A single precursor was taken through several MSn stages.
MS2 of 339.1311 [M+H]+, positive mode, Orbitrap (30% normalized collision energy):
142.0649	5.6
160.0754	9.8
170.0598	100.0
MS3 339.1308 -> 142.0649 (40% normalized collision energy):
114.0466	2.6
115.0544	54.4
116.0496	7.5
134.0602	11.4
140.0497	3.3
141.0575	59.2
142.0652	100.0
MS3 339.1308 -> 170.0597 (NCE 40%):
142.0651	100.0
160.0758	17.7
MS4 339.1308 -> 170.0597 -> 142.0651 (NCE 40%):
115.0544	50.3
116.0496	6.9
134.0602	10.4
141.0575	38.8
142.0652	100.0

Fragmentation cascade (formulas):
C17H18F3N2O2+ -(C7H10F3NO2)-> C10H8N+
C17H18F3N2O2+ -(C6H10F3NO)-> C11H8NO+ -(CO)-> C10H8N+
formula: C17H17F3N2O2
smiles: O=C(Cc1cccc2cccnc12)N1CCC(O)(C(F)(F)F)CC1
